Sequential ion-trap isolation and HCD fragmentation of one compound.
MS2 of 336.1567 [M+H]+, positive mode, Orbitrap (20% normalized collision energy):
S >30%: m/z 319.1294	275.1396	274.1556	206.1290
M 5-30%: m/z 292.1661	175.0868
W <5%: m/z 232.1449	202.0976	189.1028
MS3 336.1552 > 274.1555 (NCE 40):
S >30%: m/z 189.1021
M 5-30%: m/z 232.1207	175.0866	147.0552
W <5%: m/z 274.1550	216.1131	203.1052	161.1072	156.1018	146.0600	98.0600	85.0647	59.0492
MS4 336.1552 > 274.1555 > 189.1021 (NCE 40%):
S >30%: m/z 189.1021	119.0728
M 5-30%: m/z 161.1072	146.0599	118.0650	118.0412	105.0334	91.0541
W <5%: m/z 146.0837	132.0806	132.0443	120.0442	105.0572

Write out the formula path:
C16H22N3O5+ -(CH2O3)-> C15H20N3O2+ -(C4H7NO)-> C11H13N2O+
Molecular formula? C16H21N3O5. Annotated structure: COC(C)(C(=O)O)C(=O)N1CCN(c2ccc(C(N)=O)cc2)CC1.
